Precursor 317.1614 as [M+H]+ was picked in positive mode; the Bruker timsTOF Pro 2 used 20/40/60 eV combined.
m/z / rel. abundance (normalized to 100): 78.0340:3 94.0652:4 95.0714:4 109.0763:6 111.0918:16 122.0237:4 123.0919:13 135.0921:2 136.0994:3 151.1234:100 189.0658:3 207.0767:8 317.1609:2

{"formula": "C16H20N4O3", "groups": "carboxylic acid, amide, pyridine, pyrazole", "smiles": "CCC(NC(=O)c1cccc(C(=O)O)n1)c1c(C)nn(C)c1C"}
